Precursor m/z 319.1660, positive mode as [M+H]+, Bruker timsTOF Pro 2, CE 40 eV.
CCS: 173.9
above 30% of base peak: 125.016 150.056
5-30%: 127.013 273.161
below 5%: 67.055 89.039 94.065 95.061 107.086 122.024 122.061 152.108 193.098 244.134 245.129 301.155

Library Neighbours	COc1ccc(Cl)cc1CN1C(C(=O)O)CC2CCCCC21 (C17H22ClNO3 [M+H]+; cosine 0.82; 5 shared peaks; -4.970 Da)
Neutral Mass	318.1580
Candidate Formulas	C17H28ClFS (+0.9 ppm), C17H22N2O4 (+2.4 ppm), C12H20F2N6O2 (-9.0 ppm); 33 CHNOPSFCl formulas within 10 ppm
Formula	C17H22N2O4
Fragments	301.155 C17H21N2O3+, 273.161 C16H21N2O2+, 193.098 C10H13N2O2+, 150.056 C8H8NO2+, 122.061 C7H8NO+, 122.024 C6H4NO2+, 94.065 C6H8N+, 67.055 C5H7+
Neutral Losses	H2O (water) to 301.155; CH2O2 (formic acid (or H2O + CO)) to 273.161
Groups	carboxylic acid, amide
Smiles	O=C(O)C1CC2CCC1CN(C(=O)c1coc(C3CCC3)n1)C2
